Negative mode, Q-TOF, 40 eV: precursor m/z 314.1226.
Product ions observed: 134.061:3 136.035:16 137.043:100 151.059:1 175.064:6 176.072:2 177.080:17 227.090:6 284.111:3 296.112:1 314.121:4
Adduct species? [M-H]-. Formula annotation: C18H21NO2S. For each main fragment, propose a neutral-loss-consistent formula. 227.090 C15H15S-; 177.080 C10H11NO2-; 137.043 C8H9S-; 136.035 C8H8S-; 134.061 C8H8NO-. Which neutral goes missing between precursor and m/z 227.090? C3H5NO2. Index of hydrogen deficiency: 9. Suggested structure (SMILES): Cc1ccc(C)c(SCc2cccc(C(=O)NCCO)c2)c1.
